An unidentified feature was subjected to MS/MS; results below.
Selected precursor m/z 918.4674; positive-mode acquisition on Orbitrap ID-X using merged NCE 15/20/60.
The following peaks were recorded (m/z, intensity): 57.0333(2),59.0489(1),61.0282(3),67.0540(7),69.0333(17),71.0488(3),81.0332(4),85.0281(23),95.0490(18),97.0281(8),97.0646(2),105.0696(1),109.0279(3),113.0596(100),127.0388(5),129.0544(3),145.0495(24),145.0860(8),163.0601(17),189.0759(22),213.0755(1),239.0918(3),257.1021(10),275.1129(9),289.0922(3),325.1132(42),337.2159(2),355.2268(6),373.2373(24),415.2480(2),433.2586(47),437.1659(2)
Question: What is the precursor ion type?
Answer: [M+NH4]+
Question: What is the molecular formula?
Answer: C44H68O19
Question: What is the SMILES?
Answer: COC1CC(OC2CCC3(C)C(CCC4C3CCC3(C)C(C5=CC(=O)OC5)C(OC(C)=O)CC43O)C2)OC(C)C1OC1OC(COC2OC(CO)C(O)C(O)C2O)C(O)C(O)C1O
Question: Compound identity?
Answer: challenge-055
